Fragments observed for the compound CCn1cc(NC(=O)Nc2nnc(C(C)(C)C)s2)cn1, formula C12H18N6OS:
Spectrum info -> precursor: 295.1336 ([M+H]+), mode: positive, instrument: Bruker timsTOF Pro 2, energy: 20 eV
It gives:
# Mid
112.087 [C5H10N3+] 184.054 [C7H10N3OS+]
# High
138.067 [C6H8N3O+] 158.075 [C6H12N3S+] 295.134 [C12H19N6OS+]
CCS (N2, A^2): 175.3
